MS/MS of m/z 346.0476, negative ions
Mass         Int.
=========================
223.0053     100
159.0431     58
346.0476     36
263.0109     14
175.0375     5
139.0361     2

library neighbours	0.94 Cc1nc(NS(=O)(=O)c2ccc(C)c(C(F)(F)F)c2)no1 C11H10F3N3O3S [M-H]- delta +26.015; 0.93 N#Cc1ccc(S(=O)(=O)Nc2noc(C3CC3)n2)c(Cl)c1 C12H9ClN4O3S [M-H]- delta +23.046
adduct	[M-H]-
formula	C13H12F3N3O3S
groups	sulfonamide; benzene ring; trifluoromethyl
smiles	O=S(=O)(Nc1noc(C2CC2)n1)c1ccc(CC(F)(F)F)cc1
instrument	Bruker timsTOF Pro 2
collision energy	20/40/60 eV combined
ccs	176.1
